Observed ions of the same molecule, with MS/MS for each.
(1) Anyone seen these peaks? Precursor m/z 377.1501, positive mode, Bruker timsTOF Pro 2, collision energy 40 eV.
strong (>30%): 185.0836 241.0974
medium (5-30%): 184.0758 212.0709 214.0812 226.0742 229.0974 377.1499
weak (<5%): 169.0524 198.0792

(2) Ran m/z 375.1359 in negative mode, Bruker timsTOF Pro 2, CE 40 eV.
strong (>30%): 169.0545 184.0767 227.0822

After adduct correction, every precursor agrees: 376.1428 from 377.1501 as [M+H]+; 376.1432 from 375.1359 as [M-H]-.
1. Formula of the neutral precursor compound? C22H20N2O4
2. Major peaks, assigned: from the [M+H]+ precursor, 241.0974 C14H13N2O2+, 229.0974 C13H13N2O2+, 212.0709 C13H10NO2+, 185.0836 C12H11NO+, 184.0758 C12H10NO+
3. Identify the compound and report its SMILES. COc1ccc(-c2cncc(C(=O)NCC(C(=O)O)c3ccccc3)c2)cc1
